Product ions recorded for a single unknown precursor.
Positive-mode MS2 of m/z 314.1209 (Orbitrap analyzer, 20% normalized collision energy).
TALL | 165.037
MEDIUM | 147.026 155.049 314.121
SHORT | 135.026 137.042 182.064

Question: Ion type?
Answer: [M+H-H2O]+
Question: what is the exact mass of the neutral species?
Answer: 331.1242
Question: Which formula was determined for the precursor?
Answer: C18H20NO2S+
Question: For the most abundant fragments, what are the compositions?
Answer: 165.037 C9H9OS+; 147.026 C9H7S+; 135.026 C8H7S+
Question: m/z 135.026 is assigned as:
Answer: C8H7S+
Question: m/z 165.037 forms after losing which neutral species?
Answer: C9H11NO
Question: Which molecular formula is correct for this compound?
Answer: C18H21NO3S
Question: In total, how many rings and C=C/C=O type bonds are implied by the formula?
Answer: 9
Question: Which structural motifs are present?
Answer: amide; alcohol; thioether; benzene ring; furan
Question: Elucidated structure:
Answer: N(CC1(O)CCCc2occc21)C(=O)c1ccccc1SCC
